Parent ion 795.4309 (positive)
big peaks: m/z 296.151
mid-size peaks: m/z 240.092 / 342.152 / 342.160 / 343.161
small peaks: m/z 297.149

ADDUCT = [2M+H]+
FORMULA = C21H27N5O3
FRAGMENTS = 296.151 C16H18N5O+
SMILES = CC(C)CC(Nc1nc2c(cnn2-c2ccccc2)c(=O)[nH]1)C(=O)OC(C)(C)C
INSTRUMENT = Bruker timsTOF Pro 2
COLLISION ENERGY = 60 eV
CCS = 293.2
